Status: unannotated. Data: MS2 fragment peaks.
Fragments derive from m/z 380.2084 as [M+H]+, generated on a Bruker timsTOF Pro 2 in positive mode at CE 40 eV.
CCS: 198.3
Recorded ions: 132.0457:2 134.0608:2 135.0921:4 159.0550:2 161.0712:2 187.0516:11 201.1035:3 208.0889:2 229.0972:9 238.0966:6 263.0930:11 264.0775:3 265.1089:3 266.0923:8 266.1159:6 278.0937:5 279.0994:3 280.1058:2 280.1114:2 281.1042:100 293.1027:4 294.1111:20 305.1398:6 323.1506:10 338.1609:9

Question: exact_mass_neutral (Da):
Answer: 379.2008
Question: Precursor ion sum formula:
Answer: C21H26N5O2+
Question: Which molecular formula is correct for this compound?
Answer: C21H25N5O2
Question: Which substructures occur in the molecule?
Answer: amide, tertiary amine, pyridine
Question: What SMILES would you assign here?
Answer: CCCc1noc2nc(C3CC3)cc(C(=O)Nc3cc(CN(C)C)ccn3)c12
Question: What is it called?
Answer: 6-cyclopropyl-N-{4-[(dimethylamino)methyl]pyridin-2-yl}-3-propyl-[1,2]oxazolo[5,4-b]pyridine-4-carboxamide
